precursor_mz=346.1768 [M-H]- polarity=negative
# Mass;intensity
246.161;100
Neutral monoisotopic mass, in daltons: 347.1845. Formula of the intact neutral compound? C18H25N3O4. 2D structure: CC(C(=O)O)C(=O)Nc1cccc(NC(=O)CN2CCCCCC2)c1. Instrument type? Bruker timsTOF Pro 2. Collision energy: 20 eV. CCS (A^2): 199.0.
